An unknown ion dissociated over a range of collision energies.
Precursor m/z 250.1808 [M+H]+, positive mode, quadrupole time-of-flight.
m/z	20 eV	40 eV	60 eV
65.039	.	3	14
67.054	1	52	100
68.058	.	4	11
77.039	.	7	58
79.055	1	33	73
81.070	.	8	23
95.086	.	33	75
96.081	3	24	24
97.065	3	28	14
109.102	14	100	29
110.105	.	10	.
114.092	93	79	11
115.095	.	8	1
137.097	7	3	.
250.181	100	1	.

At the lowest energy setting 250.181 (C15H24NO2+) is the base peak; at the highest, 67.054 (C5H7+) is.
1. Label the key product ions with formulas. 114.092 C6H12NO+, 109.102 C8H13+, 97.065 C6H9O+, 96.081 C6H10N+, 95.086 C7H11+, 81.070 C6H9+, 79.055 C6H7+, 77.039 C6H5+
2. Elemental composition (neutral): C15H23NO2
3. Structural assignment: O=C(CC1CC2CCC1C2)NC1CC2CCC1O2
